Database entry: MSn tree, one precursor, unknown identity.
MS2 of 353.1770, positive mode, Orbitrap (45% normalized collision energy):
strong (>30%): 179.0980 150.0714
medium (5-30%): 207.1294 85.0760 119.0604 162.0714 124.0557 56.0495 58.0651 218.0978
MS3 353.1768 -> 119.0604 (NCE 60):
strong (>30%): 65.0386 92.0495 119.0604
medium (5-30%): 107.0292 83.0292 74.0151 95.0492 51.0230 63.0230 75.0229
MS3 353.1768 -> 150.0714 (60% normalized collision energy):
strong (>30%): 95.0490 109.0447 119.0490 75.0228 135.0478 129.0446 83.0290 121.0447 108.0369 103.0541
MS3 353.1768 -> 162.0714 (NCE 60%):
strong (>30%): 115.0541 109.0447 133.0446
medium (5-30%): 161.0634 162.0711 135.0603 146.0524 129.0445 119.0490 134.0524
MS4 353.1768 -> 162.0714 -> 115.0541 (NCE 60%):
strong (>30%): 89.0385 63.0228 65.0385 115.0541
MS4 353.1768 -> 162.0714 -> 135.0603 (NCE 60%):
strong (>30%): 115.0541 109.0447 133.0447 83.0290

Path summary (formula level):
C20H22FN4O+ -(C13H15FN2O)-> C7H7N2+
C20H22FN4O+ -(C11H13N3O)-> C9H9FN+
C20H22FN4O+ -(C10H13N3O)-> C10H9FN+ -(CH2FN)-> C9H7+
C20H22FN4O+ -(C10H13N3O)-> C10H9FN+ -(CHN)-> C9H8F+
Adduct	[M+H]+
Formula	C20H21FN4O
Smiles	CC(C(=O)N1CCNC(c2cccc(F)c2)C1)n1cnc2ccccc21
